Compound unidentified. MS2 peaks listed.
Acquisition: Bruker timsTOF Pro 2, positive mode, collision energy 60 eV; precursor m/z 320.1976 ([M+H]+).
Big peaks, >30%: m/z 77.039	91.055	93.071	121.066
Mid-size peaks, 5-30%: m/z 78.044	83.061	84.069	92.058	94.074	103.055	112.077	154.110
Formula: C17H25N3O3
Smiles: c1cc(CN2CCN(C3(C(N)=O)CCOC3)CC2)ccc1CO
